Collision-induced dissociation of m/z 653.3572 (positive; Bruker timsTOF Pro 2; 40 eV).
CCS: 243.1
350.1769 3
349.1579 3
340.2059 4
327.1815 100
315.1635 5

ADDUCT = [2M+H]+
FORMULA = C18H22N4O2
